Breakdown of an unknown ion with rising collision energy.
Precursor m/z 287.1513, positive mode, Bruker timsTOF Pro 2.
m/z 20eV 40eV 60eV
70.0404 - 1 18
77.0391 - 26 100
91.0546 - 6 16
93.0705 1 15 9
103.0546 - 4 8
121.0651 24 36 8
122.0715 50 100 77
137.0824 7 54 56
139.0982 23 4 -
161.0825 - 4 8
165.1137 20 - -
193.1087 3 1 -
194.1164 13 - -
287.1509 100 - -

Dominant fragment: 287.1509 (C15H19N4O2+) at low energy, 77.0391 (C6H5+) at high energy.
- What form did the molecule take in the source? [M+H]+
- Major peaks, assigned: 194.1164 C11H16NO2+, 165.1137 C8H13N4+, 139.0982 C6H11N4+, 137.0824 C6H9N4+, 122.0715 C6H8N3+, 121.0651 C8H9O+, 93.0705 C7H9+, 91.0546 C7H7+
- Empirical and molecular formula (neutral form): C15H18N4O2
- Structure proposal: CC(Oc1ccccc1)C(=O)NC1CCCn2ncnc21
- Assigned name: 2-phenoxy-N-{5H,6H,7H,8H-[1,2,4]triazolo[1,5-a]pyridin-8-yl}propanamide
